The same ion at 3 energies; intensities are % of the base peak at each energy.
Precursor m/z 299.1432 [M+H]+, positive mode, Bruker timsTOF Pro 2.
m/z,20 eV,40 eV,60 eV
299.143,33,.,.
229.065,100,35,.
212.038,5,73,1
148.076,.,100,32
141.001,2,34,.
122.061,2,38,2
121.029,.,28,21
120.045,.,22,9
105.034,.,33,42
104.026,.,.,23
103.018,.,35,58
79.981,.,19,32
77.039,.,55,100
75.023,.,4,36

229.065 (C9H13N2O3S+) rules the low-energy spectrum, and 77.039 (C6H5+) rules the high-energy one.
FRAGMENTS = 229.065 C9H13N2O3S+, 212.038 C9H10NO3S+, 141.001 C6H5O2S+, 122.061 C7H8NO+, 120.045 C7H6NO+, 105.034 C7H5O+, 104.026 C7H4O+, 103.018 C7H3O+
FORMULA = C14H22N2O3S
SMILES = CCNS(=O)(=O)c1ccc(C(=O)NC(CC)CC)cc1
